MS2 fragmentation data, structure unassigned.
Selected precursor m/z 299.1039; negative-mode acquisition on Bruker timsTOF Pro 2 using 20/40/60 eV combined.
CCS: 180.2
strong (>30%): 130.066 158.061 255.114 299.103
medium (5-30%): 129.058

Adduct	[M-H]-
Formula	C16H16N2O4
Smiles	Cc1ccc(-c2ocnc2C(=O)N2CCC(C(=O)O)C2)cc1
Name	1-[5-(4-methylphenyl)-1,3-oxazole-4-carbonyl]pyrrolidine-3-carboxylic acid
